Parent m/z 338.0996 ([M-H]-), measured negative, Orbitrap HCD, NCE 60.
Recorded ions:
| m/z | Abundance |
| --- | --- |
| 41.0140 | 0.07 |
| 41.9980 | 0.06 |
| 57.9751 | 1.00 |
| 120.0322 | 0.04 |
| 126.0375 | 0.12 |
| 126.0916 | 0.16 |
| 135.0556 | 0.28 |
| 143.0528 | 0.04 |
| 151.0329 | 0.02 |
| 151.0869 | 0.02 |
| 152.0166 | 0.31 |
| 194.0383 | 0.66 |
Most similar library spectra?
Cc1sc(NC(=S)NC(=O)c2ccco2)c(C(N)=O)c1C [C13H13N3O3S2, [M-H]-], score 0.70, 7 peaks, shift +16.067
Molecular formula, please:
C15H21N3O2S2
Looking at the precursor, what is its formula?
C15H20N3O2S2-
Which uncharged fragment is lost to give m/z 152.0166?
C8H14N2OS
2D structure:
Cc1sc(NC(=S)NC(=O)C2CCCCC2)c(C(N)=O)c1C
